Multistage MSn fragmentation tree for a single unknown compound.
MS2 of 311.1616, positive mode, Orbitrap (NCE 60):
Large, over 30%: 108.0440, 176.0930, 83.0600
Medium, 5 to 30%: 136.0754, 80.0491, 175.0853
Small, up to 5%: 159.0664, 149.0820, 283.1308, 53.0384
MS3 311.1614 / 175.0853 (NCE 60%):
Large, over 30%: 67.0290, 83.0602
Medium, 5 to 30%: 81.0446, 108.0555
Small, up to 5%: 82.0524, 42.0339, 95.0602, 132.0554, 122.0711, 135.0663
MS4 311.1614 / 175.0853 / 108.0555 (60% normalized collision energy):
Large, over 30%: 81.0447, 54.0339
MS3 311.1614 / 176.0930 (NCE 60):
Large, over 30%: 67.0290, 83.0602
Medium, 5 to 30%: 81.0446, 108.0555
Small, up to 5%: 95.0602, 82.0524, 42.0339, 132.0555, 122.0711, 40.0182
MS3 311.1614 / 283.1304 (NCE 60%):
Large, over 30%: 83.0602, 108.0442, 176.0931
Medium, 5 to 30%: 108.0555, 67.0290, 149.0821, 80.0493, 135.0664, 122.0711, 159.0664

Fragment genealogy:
C16H19N6O+, minus C8H10NO gives C8H9N5+, minus C3H3N2 gives C5H6N3+
C16H19N6O+, minus C8H9NO gives C8H10N5+
C16H19N6O+, minus C2H4 gives C14H15N6O+
{"adduct": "[M+H]+", "formula": "C16H18N6O", "smiles": "CCOc1ccc(CNc2cc(-n3ccnc3C)ncn2)cn1", "name": "N-[(6-ethoxypyridin-3-yl)methyl]-6-(2-methyl-1H-imidazol-1-yl)pyrimidin-4-amine"}
